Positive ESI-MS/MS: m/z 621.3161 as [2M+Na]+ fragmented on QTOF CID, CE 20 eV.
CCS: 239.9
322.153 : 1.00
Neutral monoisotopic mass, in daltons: 299.1634
Give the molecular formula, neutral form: C17H21N3O2
Ion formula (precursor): C34H42N6NaO4+
Annotate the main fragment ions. 322.153 C17H21N3NaO2+
